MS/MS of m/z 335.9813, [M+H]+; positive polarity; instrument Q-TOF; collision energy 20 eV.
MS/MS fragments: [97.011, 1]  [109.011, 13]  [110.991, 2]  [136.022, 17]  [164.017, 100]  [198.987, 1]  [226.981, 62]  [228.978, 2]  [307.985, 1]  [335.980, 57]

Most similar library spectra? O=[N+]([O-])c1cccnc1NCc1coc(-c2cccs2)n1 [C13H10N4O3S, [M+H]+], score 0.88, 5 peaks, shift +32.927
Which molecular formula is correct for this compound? C13H10BrN3OS
Identify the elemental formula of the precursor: C13H11BrN3OS+
What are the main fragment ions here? 164.017 C8H6NOS+; 136.022 C7H6NS+
Enter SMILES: Brc1cccnc1NCc1coc(-c2cccs2)n1
